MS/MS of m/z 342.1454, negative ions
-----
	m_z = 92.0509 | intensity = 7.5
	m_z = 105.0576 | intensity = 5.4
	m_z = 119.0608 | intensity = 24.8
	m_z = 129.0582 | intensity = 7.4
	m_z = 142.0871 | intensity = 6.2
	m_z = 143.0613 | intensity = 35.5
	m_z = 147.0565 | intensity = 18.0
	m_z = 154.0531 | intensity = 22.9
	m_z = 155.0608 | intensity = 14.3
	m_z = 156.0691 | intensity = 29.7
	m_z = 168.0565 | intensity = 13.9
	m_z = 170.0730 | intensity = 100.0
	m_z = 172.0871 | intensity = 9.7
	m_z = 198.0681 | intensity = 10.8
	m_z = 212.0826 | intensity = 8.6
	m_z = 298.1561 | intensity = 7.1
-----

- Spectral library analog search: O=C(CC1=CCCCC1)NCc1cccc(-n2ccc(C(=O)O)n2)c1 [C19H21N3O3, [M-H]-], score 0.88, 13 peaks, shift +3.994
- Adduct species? [M-H]-
- Mass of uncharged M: 343.1532
- Candidate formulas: C10H25N5O6S (+0.4 ppm), C18H21N3O4 (-1.5 ppm), C19H17N7 (-5.4 ppm), C14H17N9O2 (+6.3 ppm); 51 CHNOPSFCl formulas within 10 ppm
- Molecular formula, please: C18H21N3O4
- Which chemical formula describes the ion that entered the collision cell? C18H20N3O4-
- Interpreted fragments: 170.0730 C10H8N3-; 168.0565 C10H6N3-; 156.0691 C10H8N2-; 155.0608 C10H7N2-; 143.0613 C9H7N2-
- Functional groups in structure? carboxylic acid; amide; benzene ring; pyrazole
- What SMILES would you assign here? O=C(CC1CCCCO1)NCc1cccc(-n2ccc(C(=O)O)n2)c1
- Instrument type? Bruker timsTOF Pro 2
- Collision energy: 60 eV
- CCS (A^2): 183.8
